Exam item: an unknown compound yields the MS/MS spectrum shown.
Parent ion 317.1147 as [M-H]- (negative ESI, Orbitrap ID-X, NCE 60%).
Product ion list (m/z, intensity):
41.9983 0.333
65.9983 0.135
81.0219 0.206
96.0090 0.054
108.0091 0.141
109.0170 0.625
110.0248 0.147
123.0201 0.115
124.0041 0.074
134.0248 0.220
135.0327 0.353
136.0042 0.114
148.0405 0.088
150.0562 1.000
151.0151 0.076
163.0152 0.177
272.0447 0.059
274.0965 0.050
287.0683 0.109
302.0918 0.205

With [M-H]- as the ion type, we get M = 317.1147 + 1.0073 = 318.1220.
29 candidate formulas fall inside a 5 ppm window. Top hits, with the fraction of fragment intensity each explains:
C9H18N8O3S -0.9 ppm, 100%
C16H18N2O5 +1.3 ppm, 100%
C13H19FN2O6 -2.3 ppm, 93%
Candidate C16H18N2O5 preferred (+1.3 ppm, RDBE 9); candidates such as C9H18N8O3S achieve the same coverage only with more heteroatom kinds.
Formulas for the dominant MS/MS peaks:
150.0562 C8H8NO2-, loss of C8H9NO3
135.0327 C7H5NO2-, loss of C9H12NO3
134.0248 C7H4NO2-, loss of C9H13NO3
109.0170 C5H3NO2-, loss of C11H14NO3
41.9983 CNO-, loss of C15H17NO4; cyanate
Annotation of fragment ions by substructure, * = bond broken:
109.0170 *Oc1c[nH]c(*)cc1=O
Verdict: COc1ccc(CNC(=O)c2cc(=O)c(OC)c[nH]2)cc1OC (formula C16H18N2O5).
